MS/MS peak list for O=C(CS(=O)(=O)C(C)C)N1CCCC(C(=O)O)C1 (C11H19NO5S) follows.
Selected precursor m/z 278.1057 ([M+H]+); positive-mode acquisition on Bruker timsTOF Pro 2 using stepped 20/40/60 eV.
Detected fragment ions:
82.0651:7[C5H8N+] 84.0808:63[C5H10N+] 94.0655:8[C6H8N+] 110.0601:5[C6H8NO+] 112.0760:100[C6H10NO+] 126.0920:39[C7H12NO+] 128.0711:28[C6H10NO2+] 130.0868:6[C6H12NO2+] 152.0708:69[C8H10NO2+] 154.0866:42[C8H12NO2+] 156.0664:5[C7H10NO3+] 172.0967:8[C8H14NO3+] 176.0377:4[C6H10NO3S+] 232.1008:17[C10H18NO3S+] 260.0953:46[C11H18NO4S+] 278.1054:18[C11H20NO5S+]
